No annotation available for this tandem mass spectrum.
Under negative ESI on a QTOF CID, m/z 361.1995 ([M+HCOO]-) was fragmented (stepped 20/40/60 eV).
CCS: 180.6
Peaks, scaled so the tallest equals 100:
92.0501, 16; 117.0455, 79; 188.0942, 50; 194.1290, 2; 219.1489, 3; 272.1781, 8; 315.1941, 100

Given [M+HCOO]-, one obtains M = 361.1995 - 44.9982 = 316.2013 Da.
A 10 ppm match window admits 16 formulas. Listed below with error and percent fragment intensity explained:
C16H24N6O +0.4 ppm, 100%
C14H29N4O2P -4.8 ppm, 69%
C15H29ClN4O -5.4 ppm, 68%
Top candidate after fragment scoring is C16H24N6O at +0.4 ppm with RDBE 8.
Annotated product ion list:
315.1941 C16H23N6O-, loss of formic acid from the adduct (CH2O2)
188.0942 C9H10N5-, loss of C8H15NO3
92.0501 C6H6N-, loss of C11H19N5O3
Possible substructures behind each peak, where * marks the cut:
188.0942 *NC(C)c1nnnn1-c1ccccc1
Record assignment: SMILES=c1cccc(-n2nnnc2C(C)NC(=O)NC(C)(CC)CC)c1; formula=C16H24N6O
